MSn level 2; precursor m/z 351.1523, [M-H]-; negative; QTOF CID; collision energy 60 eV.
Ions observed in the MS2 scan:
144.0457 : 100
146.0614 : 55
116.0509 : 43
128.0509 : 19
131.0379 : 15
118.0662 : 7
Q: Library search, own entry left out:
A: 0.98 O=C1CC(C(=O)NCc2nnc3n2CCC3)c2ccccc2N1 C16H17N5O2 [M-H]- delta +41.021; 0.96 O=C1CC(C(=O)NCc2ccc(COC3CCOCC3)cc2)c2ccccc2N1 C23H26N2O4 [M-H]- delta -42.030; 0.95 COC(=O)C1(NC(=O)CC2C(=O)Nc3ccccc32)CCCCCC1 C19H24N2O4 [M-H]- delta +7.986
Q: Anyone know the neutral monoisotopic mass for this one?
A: 352.1587
Q: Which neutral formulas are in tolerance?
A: C21H21FN2O2 (+2.5 ppm), C11H19F3N8O2 (+3.6 ppm), C13H25FN4O4S (+4.3 ppm), C12H25ClN6O4 (-8.5 ppm); 57 CHNOPSFCl formulas within 10 ppm
Q: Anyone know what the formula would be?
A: C21H21FN2O2
Q: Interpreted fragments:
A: 146.0614 C9H8NO-; 144.0457 C9H6NO-; 131.0379 C8H5NO-; 128.0509 C9H6N-; 118.0662 C8H8N-; 116.0509 C8H6N-
Q: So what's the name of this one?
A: N-[3-(3-fluorophenyl)cyclopentyl]-2-(2-oxo-2,3-dihydro-1H-indol-3-yl)acetamide
Q: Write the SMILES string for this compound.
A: C1(NC(=O)CC2C(=O)Nc3ccccc32)CCC(c2cccc(F)c2)C1
